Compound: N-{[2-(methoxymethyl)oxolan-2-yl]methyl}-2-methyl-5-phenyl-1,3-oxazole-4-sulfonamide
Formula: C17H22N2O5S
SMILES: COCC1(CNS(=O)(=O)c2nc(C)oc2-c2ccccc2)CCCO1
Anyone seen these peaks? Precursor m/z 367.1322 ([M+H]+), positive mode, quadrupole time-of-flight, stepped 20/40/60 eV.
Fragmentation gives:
m/z|Abundance|ion
77.0399|14|C6H5+
79.0556|6|C6H7+
85.0659|14|C5H9O+
89.0397|16|
97.0658|100|C6H9O+
105.0345|62|
116.0504|7|C8H6N+
129.0917|6|C7H13O2+
130.0661|6|C9H8N+
158.0607|17|C10H8NO+
160.0764|29|C10H10NO+
222.0228|22|C10H8NO3S+
239.0488|18|C10H11N2O3S+
251.0493|37|C11H11N2O3S+
335.1070|5|C16H19N2O4S+
367.1331|46|C17H23N2O5S+
